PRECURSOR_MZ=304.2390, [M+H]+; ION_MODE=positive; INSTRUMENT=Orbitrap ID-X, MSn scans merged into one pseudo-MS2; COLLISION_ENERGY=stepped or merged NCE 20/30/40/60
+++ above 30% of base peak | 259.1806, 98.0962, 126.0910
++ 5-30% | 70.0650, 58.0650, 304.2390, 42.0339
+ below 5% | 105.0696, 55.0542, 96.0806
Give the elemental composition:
C18H29N3O
Deduce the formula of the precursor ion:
C18H30N3O+
Annotate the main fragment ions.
259.1806 C16H23N2O+; 126.0910 C7H12NO+; 98.0962 C6H12N+; 70.0650 C4H8N+; 58.0650 C3H8N+
Give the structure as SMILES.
C1CC(C(=O)NCC(c2ccc(C)cc2)N(C)C)CN(C)C1
